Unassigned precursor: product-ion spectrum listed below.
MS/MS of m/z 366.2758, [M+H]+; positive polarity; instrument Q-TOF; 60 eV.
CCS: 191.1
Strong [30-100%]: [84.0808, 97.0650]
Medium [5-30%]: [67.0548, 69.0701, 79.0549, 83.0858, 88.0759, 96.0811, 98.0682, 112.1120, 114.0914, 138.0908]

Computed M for [M+H]+: 366.2758 - 1.0073 = 365.2685
Q: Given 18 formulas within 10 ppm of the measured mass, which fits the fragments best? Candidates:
C20H35N3O3 +1.9 ppm, 96%
C13H32FN9O2 +6.1 ppm, 93%
C15H33F2N7O -8.1 ppm, 93%
C25H35NO -9.1 ppm, 96%
C16H31N9O +9.2 ppm, 96%
Fragments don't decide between C20H35N3O3 and C25H35NO here. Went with C20H35N3O3 (+1.9 ppm, RDBE 5).
Working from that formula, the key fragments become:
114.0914 C6H12NO+, loss of C14H24N2O2
112.1120 C7H14N+, loss of C13H22N2O3
97.0650 C6H9O+, loss of C14H27N3O2
96.0811 C6H10N+, loss of C14H26N2O3
88.0759 C4H10NO+, loss of C16H26N2O2
84.0808 C5H10N+, loss of C15H26N2O3
83.0858 C6H11+, loss of C14H25N3O3
Fragment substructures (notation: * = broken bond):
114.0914 *NCC1(*)CCOCC1
97.0650 *CC1(*)CCOCC1
96.0811 *N(*)C1CCCCC1
88.0759 *N1CCOCC1
Matched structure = 1-cyclohexyl-N-{[4-(morpholin-4-yl)oxan-4-yl]methyl}azetidine-3-carboxamide, C20H35N3O3, C1CC(CNC(=O)C2CN(C3CCCCC3)C2)(N2CCOCC2)CCO1
